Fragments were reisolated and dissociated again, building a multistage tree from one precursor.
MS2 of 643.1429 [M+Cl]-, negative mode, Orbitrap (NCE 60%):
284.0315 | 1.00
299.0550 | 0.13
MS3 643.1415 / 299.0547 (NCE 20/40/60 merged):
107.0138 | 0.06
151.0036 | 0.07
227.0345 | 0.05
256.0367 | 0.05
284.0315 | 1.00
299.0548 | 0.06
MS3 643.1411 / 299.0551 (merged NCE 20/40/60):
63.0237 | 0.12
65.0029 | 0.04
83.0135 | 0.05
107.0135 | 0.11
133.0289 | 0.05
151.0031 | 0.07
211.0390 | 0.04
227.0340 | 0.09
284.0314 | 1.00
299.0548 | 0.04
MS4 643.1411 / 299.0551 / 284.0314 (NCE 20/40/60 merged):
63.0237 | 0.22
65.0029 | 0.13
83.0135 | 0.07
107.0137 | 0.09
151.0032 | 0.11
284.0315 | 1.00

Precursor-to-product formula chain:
C28H32ClO15-, minus C12H21ClO9 gives C16H11O6-, minus CH3 gives C15H8O6-
{"formula": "C28H32O15", "class": "Phenylpropanoids and polyketides > Flavonoids > Flavonoid glycosides", "smiles": "COc1ccc(-c2cc(=O)c3c(O)cc(OC4OC(COC5OC(C)C(O)C(O)C5O)C(O)C(O)C4O)cc3o2)cc1O", "name": "diosmin", "reported_from": "Citrus reticulata, Citrus deliciosa, Pratia nummularia and others"}
